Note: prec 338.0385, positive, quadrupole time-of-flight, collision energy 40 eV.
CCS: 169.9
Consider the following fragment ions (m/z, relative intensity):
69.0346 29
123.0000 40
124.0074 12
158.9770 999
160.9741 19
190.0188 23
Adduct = [M+H]+
Neutral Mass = 337.0306
Precursor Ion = C13H18Cl2NO3S+
Formula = C13H17Cl2NO3S
Rdbe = 5
Smiles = CC(CS(C)(=O)=O)C(=O)N(C)Cc1cccc(Cl)c1Cl
Name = N-[(2,3-dichlorophenyl)methyl]-3-methanesulfonyl-N,2-dimethylpropanamide
